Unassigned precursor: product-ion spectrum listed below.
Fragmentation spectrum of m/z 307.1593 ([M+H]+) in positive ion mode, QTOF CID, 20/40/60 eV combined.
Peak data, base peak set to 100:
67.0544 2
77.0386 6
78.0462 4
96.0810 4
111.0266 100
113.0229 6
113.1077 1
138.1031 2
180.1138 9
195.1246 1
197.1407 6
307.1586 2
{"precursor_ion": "C15H23N4OS+", "fragments": "197.1407 C9H17N4O+; 180.1138 C9H14N3O+; 111.0266 C6H7S+; 96.0810 C6H10N+; 78.0462 C6H6+; 77.0386 C6H5+", "formula": "C15H22N4OS", "rdbe": "7", "groups": "secondary amine, tertiary amine, piperidine, thiophene", "smiles": "Cc1nc(CN2CCCC(NCc3ccc(C)s3)C2)no1"}
